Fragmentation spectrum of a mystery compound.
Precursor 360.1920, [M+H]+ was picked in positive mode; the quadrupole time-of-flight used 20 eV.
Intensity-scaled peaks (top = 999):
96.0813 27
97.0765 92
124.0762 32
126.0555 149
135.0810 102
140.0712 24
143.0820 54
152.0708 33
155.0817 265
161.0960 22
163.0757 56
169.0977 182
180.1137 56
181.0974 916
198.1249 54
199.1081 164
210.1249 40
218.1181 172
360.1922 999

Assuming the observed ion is [M+H]+, M is 360.1920 - 1.0073 = 359.1847 Da.
Accurate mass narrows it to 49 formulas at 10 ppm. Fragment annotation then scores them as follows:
C19H25N3O4 +0.6 ppm, 100%
C12H25N9O2S -1.3 ppm, 100%
C16H26FN3O5 -2.6 ppm, 93%
C13H26N7O3P +3.5 ppm, 100%
C12H22FN9O3 +4.9 ppm, 100%
Fragment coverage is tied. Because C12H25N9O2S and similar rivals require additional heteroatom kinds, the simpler C19H25N3O4 is chosen (+0.6 ppm; RDBE 9).
Interpretation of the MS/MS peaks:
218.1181 C13H16NO2+, loss of C6H10N2O2
199.1081 C9H15N2O3+, loss of C10H11NO
181.0974 C9H13N2O2+, loss of C10H13NO2
180.1137 C9H14N3O+, loss of C10H12O3
169.0977 C8H13N2O2+, loss of C11H13NO2
155.0817 C7H11N2O2+, loss of C12H15NO2
135.0810 C9H11O+, loss of C10H15N3O3
126.0555 C6H8NO2+, loss of C13H18N2O2
97.0765 C5H9N2+, loss of C14H17NO4
Fragment-to-structure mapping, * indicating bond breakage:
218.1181 *C1CN(C(=O)COc2cc(C)cc(C)c2)C1
199.1081 *OCC(=O)N1CC(N2CC(*)CC2=O)C1
155.0817 *C(*)N1CC(C(=O)NC)CC1=O
135.0810 *COc1cc(C)cc(C)c1
The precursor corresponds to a C19H25N3O4 species with structure CNC(=O)C1CC(=O)N(C2CN(C(=O)COc3cc(C)cc(C)c3)C2)C1.
